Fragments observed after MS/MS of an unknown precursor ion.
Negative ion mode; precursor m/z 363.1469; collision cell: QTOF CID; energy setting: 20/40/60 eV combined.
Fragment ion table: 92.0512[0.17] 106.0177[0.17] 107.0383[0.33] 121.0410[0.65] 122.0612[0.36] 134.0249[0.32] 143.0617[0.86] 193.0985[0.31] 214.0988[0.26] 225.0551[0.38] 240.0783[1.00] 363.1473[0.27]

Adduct [M-H]- -> M = 363.1469 + 1.0073 = 364.1542 Da
82 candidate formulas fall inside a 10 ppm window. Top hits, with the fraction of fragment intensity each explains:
C17H21FN4O4 -1.4 ppm, 100%
C11H22FN8O3P +1.4 ppm, 100%
C20H20N4O3 +1.7 ppm, 100%
C10H18F2N10O3 +2.8 ppm, 100%
C14H21N8O2P +4.6 ppm, 100%
Candidate C20H20N4O3 preferred (+1.7 ppm, RDBE 13); candidates such as C17H21FN4O4 achieve the same coverage only with more heteroatom kinds.
What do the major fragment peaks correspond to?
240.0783 C13H10N3O2-, loss of C7H9NO
143.0617 C9H7N2-, loss of C11H12N2O3
134.0249 C7H4NO2-, loss of C13H15N3O
122.0612 C7H8NO-, loss of C13H11N3O2
121.0410 C6H5N2O-, loss of C14H14N2O2
Interpreted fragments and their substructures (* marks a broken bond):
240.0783 *C(=O)CN(C)C(=O)c1cnn(-c2ccccc2)c1
143.0617 *c1cnn(-c2ccccc2)c1
134.0249 *Oc1cccc(NC(*)=O)c1
122.0612 *Nc1cccc(OC)c1
Verdict: COc1cccc(NC(=O)CN(C)C(=O)c2cnn(-c3ccccc3)c2)c1 (formula C20H20N4O3).
